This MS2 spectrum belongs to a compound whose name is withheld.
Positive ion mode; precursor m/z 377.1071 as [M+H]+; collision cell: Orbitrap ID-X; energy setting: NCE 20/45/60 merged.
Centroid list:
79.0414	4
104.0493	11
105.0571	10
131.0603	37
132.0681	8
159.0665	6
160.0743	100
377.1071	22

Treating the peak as [M+H]+ leaves a neutral of 377.1071 - 1.0073 = 376.0998 Da.
Even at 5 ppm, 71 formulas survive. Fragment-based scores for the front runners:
C20H13F5N2 -0.2 ppm, 100%
C18H10F2N8 +0.5 ppm, 100%
C13H16N10S2 -0.7 ppm, 100%
C20H16N4O2S +1.1 ppm, 100%
C12H12N10O5 +1.6 ppm, 100%
C20H13F5N2 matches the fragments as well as C20H16N4O2S; still, the formula is C20H16N4O2S (+1.1 ppm, RDBE 15).
Diagnostic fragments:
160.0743 C8H8N4+, loss of C12H9O2S
159.0665 C8H7N4+, loss of C12H10O2S
79.0414 C5H5N+, loss of C15H12N3O2S
Structural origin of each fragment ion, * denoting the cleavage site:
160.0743 *Nc1cc(-c2cccnc2)[nH]n1
159.0665 *Nc1cc(-c2cccnc2)[nH]n1
79.0414 *c1cccnc1
ID: O=S(=O)(Nc1cc(-c2cccnc2)[nH]n1)c1cccc(-c2ccccc2)c1  FORMULA: C20H16N4O2S
